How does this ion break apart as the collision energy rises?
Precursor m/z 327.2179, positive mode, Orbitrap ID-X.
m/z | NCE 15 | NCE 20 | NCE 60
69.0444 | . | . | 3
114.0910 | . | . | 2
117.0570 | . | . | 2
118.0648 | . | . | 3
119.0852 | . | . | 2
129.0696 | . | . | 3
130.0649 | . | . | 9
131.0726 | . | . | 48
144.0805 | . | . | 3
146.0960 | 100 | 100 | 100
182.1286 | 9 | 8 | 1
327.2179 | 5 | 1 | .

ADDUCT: [M+H]+
FRAGMENTS: 146.0960 C10H12N+, 131.0726 C9H9N+
FORMULA: C19H26N4O
NAME: rac-(1R,2R)-4-[(1H-imidazol-1-yl)methyl]-2-{[(1,2,3,4-tetrahydroquinolin-8-yl)methyl]amino}cyclopentan-1-ol
SMILES: OC1CC(Cn2ccnc2)CC1NCc1cccc2c1NCCC2
